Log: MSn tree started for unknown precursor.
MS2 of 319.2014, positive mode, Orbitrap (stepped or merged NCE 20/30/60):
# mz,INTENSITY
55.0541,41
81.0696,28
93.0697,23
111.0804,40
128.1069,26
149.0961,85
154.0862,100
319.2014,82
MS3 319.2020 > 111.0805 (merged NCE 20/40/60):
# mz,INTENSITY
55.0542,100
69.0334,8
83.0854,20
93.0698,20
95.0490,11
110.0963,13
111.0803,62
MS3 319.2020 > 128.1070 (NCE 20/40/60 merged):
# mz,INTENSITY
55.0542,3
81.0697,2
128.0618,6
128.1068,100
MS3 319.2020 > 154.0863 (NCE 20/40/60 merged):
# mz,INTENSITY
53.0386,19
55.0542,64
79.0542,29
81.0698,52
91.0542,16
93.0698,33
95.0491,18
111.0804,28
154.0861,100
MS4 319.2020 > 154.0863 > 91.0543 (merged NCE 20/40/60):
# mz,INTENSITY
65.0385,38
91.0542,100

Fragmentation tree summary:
C18H27N2O3+ -(C11H16N2O2)-> C7H11O+
C18H27N2O3+ -(C11H13NO2)-> C7H14NO+
C18H27N2O3+ -(C10H15NO)-> C8H12NO2+ -(CH5NO2)-> C7H7+
Precursor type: [M+H]+. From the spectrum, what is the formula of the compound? C18H26N2O3. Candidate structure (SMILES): Cc1cc(CCNC(=O)N2CCC3(CCOC3)C2)cc(C)c1O.
